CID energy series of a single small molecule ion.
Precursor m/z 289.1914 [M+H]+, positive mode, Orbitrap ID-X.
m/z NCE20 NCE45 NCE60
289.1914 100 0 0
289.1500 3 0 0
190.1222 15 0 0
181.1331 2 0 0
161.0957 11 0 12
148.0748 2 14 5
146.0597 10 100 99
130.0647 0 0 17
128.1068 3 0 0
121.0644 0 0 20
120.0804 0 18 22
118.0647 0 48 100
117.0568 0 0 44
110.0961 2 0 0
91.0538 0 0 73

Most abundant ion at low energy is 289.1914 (C17H25N2O2+); at high energy it is 118.0647 (C8H8N+).
Note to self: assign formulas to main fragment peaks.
148.0748 C9H10NO+; 146.0597 C9H8NO+; 130.0647 C9H8N+; 121.0644 C8H9O+; 120.0804 C8H10N+; 118.0647 C8H8N+; 117.0568 C8H7N+; 91.0538 C7H7+
Which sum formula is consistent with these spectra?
C17H24N2O2
Putative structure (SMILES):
c1cnc(C2CC2)c(C(=O)N2CCC(CO)(CCC)C2)c1
